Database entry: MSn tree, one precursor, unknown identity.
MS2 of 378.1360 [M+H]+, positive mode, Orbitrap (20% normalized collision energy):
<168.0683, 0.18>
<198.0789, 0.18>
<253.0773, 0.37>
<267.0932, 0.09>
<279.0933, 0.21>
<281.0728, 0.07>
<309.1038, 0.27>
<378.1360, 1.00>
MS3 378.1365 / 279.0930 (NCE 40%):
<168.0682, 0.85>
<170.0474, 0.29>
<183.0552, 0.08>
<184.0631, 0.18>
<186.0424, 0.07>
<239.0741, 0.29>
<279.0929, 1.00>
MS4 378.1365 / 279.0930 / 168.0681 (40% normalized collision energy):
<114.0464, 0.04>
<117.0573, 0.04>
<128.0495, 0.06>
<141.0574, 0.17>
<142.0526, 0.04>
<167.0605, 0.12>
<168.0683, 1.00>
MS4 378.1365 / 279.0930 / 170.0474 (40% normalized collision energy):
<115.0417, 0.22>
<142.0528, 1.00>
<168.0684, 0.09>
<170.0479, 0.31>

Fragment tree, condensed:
C20H17FN5O2+, minus C3H5N3O gives C17H12FN2O+, minus C6H4FO gives C11H8N2+
C20H17FN5O2+, minus C3H5N3O gives C17H12FN2O+, minus C7H6F gives C10H6N2O+
Formula	C20H16FN5O2
Smiles	c1(Oc2ccc(F)cc2)ccc(NC(=O)CCn2ccnn2)c2cnccc12
